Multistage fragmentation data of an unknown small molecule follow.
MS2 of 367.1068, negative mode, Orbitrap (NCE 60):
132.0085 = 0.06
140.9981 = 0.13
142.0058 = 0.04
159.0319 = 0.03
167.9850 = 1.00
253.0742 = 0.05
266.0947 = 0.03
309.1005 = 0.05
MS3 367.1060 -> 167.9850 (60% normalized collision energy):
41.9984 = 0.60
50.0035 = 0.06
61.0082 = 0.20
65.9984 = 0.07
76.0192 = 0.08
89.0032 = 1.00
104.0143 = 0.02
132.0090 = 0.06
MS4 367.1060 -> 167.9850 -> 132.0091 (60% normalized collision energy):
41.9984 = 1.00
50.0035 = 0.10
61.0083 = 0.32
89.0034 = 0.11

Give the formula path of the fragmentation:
C17H20ClN2O5- -(C10H17NO3)-> C7H3ClNO2- -(ClH)-> C7H2NO2-
1. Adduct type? [M-H]-
2. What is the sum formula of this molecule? C17H21ClN2O5
3. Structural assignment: C1CCC(C(=O)Nc2ccc(OCC(=O)O)c(Cl)c2)N(C(=O)CC)C1
